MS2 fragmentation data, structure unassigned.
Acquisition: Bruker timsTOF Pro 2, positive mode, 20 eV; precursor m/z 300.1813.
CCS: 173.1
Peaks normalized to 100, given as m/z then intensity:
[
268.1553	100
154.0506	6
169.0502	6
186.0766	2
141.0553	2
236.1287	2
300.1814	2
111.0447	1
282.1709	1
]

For [M+H]+ the neutral molecule weighs 300.1813 - 1.0073 = 299.1740.
Neutral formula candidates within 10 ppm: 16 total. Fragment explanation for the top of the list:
C8H25N7O3S +0.2 ppm, 93%
C16H21N5O -2.0 ppm, 92%
C15H25NO5 +2.5 ppm, 99%
C13H27F2NO2S +3.2 ppm, 99%
Tied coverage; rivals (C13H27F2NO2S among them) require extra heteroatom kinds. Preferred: C15H25NO5, +2.5 ppm, RDBE 4.
Working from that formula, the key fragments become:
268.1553 C14H22NO4+, loss of methanol (CH4O)
169.0502 C8H9O4+, loss of C7H17NO
154.0506 C7H8NO3+, loss of C8H18O2
Verdict: COC(OC)c1ccc(C(=O)NC(CO)CC(C)(C)C)o1 (formula C15H25NO5).
